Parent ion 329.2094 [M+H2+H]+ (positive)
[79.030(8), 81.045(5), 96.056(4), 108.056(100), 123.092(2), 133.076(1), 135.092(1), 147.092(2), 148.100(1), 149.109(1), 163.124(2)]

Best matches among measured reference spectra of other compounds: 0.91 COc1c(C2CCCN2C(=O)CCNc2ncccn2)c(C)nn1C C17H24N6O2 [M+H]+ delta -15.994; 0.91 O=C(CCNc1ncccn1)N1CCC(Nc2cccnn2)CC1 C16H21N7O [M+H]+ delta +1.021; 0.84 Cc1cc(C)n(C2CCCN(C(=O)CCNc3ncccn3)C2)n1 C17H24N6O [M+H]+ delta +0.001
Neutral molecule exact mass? 326.1855
Proposed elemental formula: C17H22N6O
Can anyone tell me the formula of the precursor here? C17H25N6O+
Which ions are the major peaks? 108.056 C5H6N3+, 81.045 C4H5N2+, 79.030 C4H3N2+
Give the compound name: 2-amino-6-[1-(2-cyclobutyl-6-methylpyrimidin-4-yl)pyrrolidin-3-yl]pyrimidin-4-ol
Assigned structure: Cc1cc(N2CCC(c3cc(O)nc(N)n3)C2)nc(C2CCC2)n1
Which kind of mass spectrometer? Bruker timsTOF Pro 2
Which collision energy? 60 eV
CCS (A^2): 179.0
